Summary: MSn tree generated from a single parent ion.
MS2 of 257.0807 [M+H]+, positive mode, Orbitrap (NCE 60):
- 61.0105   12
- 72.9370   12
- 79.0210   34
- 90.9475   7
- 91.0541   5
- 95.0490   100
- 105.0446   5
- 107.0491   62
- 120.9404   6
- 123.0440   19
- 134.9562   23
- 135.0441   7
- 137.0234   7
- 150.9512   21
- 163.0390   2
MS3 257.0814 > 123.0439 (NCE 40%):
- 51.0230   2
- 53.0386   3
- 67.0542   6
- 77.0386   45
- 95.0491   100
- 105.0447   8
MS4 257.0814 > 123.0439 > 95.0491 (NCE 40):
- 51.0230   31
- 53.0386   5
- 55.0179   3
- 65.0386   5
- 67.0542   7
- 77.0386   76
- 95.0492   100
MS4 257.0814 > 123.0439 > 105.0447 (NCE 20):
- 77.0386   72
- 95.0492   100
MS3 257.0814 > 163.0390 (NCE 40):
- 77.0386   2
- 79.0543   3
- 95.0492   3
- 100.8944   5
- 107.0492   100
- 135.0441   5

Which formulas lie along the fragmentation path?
C15H13O4+ -(C8H6O2)-> C7H7O2+ -(CO)-> C6H7O+
C15H13O4+ -(C6H6O)-> C9H7O3+
Question: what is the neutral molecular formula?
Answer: C15H12O4
Question: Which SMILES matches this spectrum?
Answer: O=C1c2ccc(O)cc2OCC1c1ccc(O)cc1
Question: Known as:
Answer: dihydrodaidzein
Question: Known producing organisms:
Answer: Pericopsis mooniana, Glycyrrhiza uralensis
